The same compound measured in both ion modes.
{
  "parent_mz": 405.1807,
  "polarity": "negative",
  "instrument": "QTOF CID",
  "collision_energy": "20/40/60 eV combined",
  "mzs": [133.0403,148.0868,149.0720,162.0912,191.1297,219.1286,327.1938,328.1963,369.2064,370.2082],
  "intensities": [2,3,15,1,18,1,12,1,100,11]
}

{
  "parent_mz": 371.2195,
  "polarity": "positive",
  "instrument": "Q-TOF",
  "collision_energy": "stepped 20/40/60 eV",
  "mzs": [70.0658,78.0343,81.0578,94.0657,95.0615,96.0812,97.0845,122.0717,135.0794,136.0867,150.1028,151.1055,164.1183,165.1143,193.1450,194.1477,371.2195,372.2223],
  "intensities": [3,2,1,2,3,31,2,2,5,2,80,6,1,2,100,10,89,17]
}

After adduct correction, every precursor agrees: 370.2113 from 405.1807 as [M+Cl]-; 370.2122 from 371.2195 as [M+H]+.
{"formula": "C19H26N6O2", "fragments": "from the [M+Cl]- precursor, 369.2064 C19H25N6O2-; 327.1938 C17H23N6O-; 191.1297 C10H15N4-; 149.0720 C8H9N2O-", "smiles": "CCc1nc(C2CCN(CC(=O)Nc3ccc(NC(C)=O)cc3)CC2)n[nH]1"}
